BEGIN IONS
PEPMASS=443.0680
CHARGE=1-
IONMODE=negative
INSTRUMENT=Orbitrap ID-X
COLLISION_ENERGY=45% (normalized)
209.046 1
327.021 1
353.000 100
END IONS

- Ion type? [M-H]-
- Exact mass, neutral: 444.0756
- Formulas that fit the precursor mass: C21H18Cl2N4O3 (-0.7 ppm), C18H19F6O2PS (+1.2 ppm), C17H27ClFO4PS2 (-1.8 ppm), C18H18ClF5O5 (-2.3 ppm), C11H26ClN2O10PS (+4.2 ppm); 184 CHNOPSFCl formulas within 5 ppm
- Best-fit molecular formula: C21H18Cl2N4O3
- Output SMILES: COCC(C)OC(=O)c1c(N)n(-c2cc(Cl)cc(Cl)c2)c2nc3ccccc3nc12
